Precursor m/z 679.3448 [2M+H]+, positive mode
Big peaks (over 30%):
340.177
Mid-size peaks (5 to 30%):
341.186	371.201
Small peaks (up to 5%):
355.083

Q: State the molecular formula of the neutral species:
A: C18H21N5O2
Q: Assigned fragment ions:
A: 340.177 C18H22N5O2+
Q: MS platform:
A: Bruker timsTOF Pro 2
Q: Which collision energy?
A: 20 eV
Q: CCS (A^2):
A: 270.8
